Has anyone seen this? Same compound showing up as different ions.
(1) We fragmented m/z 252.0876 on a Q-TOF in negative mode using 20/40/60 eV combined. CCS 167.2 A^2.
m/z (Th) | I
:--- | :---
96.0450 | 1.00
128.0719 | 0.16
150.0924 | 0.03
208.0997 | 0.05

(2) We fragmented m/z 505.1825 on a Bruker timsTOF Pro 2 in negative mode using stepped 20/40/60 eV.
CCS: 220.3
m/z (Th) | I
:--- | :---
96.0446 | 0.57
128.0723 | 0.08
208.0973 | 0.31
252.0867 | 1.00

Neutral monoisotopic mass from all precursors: 253.0949 from 252.0876 as [M-H]-, 253.0949 from 505.1825 as [2M-H]-.
Question: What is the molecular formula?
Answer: C12H15NO5
Question: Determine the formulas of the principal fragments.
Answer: from the [M-H]- precursor, 208.0997 C11H14NO3-, 128.0719 C6H10NO2-, 96.0450 C5H6NO-
Question: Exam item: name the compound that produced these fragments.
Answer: 5-{[(oxan-3-yl)formamido]methyl}furan-2-carboxylic acid
Question: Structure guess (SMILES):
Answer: O=C(O)c1ccc(CNC(=O)C2CCCOC2)o1
